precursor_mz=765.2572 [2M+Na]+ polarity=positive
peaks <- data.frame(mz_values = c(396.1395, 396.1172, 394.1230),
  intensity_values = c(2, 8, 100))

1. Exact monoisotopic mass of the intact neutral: 371.1337
2. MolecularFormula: C16H25N3O3S2
3. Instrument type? Bruker timsTOF Pro 2
4. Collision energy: 60 eV
5. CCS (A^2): 259.4
